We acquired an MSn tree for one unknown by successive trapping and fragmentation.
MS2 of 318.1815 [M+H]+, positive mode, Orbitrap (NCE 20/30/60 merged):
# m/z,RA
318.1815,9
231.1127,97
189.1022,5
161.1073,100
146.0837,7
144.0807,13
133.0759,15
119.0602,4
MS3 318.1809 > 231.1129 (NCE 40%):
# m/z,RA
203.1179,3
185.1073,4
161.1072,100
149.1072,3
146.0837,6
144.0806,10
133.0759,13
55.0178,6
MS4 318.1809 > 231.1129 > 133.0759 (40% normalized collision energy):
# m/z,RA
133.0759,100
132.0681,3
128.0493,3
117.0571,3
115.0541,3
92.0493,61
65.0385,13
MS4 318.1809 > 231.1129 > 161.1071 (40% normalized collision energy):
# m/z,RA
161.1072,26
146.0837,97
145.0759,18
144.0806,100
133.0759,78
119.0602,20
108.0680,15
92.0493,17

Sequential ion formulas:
C17H24N3O3+ -(C4H9NO)-> C13H15N2O2+ -(C5H6O2)-> C8H9N2+
C17H24N3O3+ -(C4H9NO)-> C13H15N2O2+ -(C3H2O2)-> C10H13N2+
Formula	C17H23N3O3
Smiles	CC1(C)Nc2ccccc2N(CCC(=O)N2CCOCC2)C1=O
Name	3,3-dimethyl-1-[3-(4-morpholinyl)-3-oxopropyl]-3,4-dihydro-2(1H)-quinoxalinone
